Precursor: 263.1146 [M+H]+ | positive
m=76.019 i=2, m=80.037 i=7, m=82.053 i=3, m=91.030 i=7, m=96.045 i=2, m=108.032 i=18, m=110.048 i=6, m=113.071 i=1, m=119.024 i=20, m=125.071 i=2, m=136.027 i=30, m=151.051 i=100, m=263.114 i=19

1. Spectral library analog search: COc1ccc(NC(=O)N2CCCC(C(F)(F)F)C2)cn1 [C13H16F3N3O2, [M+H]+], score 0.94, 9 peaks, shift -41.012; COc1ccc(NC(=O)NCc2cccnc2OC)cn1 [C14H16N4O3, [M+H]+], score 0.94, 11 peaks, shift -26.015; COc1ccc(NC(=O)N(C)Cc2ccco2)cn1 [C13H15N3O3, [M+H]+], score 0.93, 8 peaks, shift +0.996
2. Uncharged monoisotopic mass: 262.1066
3. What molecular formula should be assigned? C12H14N4O3
4. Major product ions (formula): 151.051 C7H7N2O2+, 136.027 C6H4N2O2+, 119.024 C6H3N2O+, 110.048 C5H6N2O+, 108.032 C5H4N2O+, 91.030 C5H3N2+, 82.053 C4H6N2+, 80.037 C4H4N2+
5. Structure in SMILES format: COc1ccc(NC(=O)NCc2cc(C)no2)cn1
6. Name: 1-(6-methoxypyridin-3-yl)-3-[(3-methyl-1,2-oxazol-5-yl)methyl]urea
7. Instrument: Bruker timsTOF Pro 2
8. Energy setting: stepped 20/40/60 eV
9. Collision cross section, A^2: 161.1
